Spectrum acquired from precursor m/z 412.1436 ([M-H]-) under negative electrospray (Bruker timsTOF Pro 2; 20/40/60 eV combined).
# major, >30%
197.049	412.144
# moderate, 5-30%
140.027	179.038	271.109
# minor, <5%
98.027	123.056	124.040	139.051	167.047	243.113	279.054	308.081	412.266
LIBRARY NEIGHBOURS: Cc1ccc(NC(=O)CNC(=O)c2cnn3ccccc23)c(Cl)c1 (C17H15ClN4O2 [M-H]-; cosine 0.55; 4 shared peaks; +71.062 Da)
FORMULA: C22H24ClN3O3
GROUPS: amide, lactam, benzene ring, aryl chloride
SMILES: Cc1c(Cl)cccc1NC(=O)CNC(=O)C1CC(=O)N(CCc2ccccc2)C1
NAME: N-(3-chloro-2-methylphenyl)-2-{[5-oxo-1-(2-phenylethyl)pyrrolidin-3-yl]formamido}acetamide
